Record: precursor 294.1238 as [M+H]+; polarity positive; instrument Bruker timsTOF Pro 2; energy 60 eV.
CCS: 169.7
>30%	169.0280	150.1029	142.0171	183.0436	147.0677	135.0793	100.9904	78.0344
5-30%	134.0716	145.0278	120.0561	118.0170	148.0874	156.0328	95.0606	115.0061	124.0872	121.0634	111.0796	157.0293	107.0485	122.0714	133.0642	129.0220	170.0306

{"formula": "C12H16ClN7", "smiles": "CCc1nc2n(n1)CC(Nc1ncnc(N)c1Cl)CC2"}
